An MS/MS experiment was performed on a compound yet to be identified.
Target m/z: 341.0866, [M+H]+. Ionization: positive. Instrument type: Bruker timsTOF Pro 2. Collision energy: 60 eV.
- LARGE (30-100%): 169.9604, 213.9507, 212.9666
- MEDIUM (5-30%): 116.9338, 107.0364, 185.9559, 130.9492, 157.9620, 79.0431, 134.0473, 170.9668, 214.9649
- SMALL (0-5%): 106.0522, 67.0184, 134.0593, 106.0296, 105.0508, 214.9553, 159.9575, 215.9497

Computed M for [M+H]+: 341.0866 - 1.0073 = 340.0793
The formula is C15H21BrN2O2 (+2.0 ppm, RDBE 6).
Top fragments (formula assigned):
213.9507 C7H5BrNO2+, loss of C8H17N
212.9666 C7H6BrN2O+, loss of C8H16O
185.9559 C6H5BrNO+, loss of C9H17NO
169.9604 C6H5BrN+, loss of C9H17NO2
157.9620 C5H5BrN+, loss of C10H17NO2
107.0364 C6H5NO+, loss of C9H17BrNO
79.0431 C5H5N+, loss of C10H17BrNO2
Annotated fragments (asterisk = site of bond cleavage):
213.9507 *C(=O)c1cn(C)cc(Br)c1=O
185.9559 *c1cn(C)cc(Br)c1=O
107.0364 *c1cn(C)cc(*)c1=O
Everything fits Cn1cc(Br)c(=O)c(C(=O)NCC(C)(C)C2CCC2)c1, a C15H21BrN2O2 molecule.
